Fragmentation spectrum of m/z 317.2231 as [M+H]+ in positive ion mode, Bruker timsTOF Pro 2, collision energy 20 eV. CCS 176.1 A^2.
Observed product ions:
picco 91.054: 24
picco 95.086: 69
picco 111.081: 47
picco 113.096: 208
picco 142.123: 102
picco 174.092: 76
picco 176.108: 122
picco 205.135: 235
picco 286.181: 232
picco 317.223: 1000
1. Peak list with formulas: 286.181 C18H24NO2+; 205.135 C12H17N2O+; 176.108 C11H14NO+; 142.123 C8H16NO+; 113.096 C7H13O+
2. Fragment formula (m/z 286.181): C18H24NO2+
3. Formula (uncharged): C19H28N2O2
4. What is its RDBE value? 7
5. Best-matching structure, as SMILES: CC(NCC1CC(=O)N(C)C1c1ccccc1)C1CCOCC1
